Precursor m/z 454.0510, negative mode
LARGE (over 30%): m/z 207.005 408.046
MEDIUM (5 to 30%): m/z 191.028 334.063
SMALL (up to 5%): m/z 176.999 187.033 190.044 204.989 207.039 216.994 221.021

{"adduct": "[M+HCOO]-", "formula": "C18H14F3N3OS2", "precursor_ion": "C19H15F3N3O3S2-", "fragments": "408.046 C18H13F3N3OS2-", "groups": "amide; thioether; benzene ring; thiophene; pyrimidine; trifluoromethyl", "smiles": "N(C(=O)CSc1ncnc2sc3c(c12)CCC3)c1cccc(C(F)(F)F)c1", "instrument": "Orbitrap ID-X", "collision_energy": "stepped or merged NCE 15/20/60"}
